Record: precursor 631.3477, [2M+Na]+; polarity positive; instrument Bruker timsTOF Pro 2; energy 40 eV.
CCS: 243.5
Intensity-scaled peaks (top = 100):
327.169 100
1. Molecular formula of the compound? C17H24N2O3
2. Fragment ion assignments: 327.169 C17H24N2NaO3+
